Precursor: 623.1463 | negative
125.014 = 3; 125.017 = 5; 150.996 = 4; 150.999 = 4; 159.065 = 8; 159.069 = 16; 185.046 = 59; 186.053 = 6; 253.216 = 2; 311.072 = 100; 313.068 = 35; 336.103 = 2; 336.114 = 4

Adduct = [2M-H]-
Formula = C16H13ClN4O
Fragments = 185.046 C9H5N4O-; 150.996 C8H4ClO-; 125.017 C7H6Cl-
Rdbe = 12
Smiles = c1ccc(-c2nnc[nH]2)cc1NC(=O)Cc1cccc(Cl)c1
Instrument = Bruker timsTOF Pro 2
Collision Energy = 20/40/60 eV combined
Ccs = 244.9
